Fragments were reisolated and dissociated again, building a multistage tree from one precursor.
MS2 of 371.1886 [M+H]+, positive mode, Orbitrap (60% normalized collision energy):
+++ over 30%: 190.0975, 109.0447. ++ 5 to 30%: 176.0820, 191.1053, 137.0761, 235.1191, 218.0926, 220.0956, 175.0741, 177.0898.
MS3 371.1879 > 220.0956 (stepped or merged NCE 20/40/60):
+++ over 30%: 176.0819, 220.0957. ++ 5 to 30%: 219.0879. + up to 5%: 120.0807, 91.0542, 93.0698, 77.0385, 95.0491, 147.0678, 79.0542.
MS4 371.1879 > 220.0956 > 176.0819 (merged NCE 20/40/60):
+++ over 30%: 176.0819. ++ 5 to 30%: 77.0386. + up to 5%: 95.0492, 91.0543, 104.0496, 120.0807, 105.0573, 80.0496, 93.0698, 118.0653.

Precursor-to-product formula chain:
C20H24FN4O2+ -(C10H12F)-> C10H12N4O2+ -(CH2NO)-> C9H10N3O+
- Proposed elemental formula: C20H23FN4O2
- In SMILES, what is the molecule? Cc1nc2c(c(C)c1CC(=O)NC(C)(C)c1ccc(F)cc1)c(=O)[nH]n2C
